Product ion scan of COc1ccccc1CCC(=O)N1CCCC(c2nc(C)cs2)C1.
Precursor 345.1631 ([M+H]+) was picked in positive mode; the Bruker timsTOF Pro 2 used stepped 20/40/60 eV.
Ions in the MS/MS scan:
over 30%: 91.0544 [C7H7+] / 121.0652 [C8H9O+] / 154.0692 [C8H12NS+] / 183.0958 [C9H15N2S+] / 345.1636 [C19H25N2O2S+]
5 to 30%: 112.0220 [C5H6NS+] / 114.0374 [C5H8NS+] / 126.0377 [C6H8NS+] / 135.0809 [C9H11O+] / 166.0694 [C9H12NS+]
up to 5%: 93.0700 [C7H9+] / 105.0701 [C8H9+]
